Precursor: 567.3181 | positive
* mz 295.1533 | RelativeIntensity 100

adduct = [2M+Na]+
formula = C15H20N4O
instrument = Bruker timsTOF Pro 2
collision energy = 40 eV
ccs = 241.1
